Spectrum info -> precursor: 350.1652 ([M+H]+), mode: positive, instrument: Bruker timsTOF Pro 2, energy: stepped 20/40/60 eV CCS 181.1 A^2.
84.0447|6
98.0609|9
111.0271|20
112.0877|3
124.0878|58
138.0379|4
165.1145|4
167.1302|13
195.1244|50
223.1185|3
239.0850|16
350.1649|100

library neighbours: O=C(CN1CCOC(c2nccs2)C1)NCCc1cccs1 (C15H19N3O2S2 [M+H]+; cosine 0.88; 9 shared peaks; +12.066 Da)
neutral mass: 349.1572
formula: C16H23N5O2S
fragments: 239.0850 C11H15N2O2S+; 195.1244 C9H15N4O+; 167.1302 C8H15N4+; 124.0878 C6H10N3+; 111.0271 C6H7S+
name: 2-[2-(3-ethyl-1H-1,2,4-triazol-5-yl)morpholin-4-yl]-N-[2-(thiophen-3-yl)ethyl]acetamide
smiles: s1ccc(CCNC(=O)CN2CCOC(c3nc(CC)n[nH]3)C2)c1
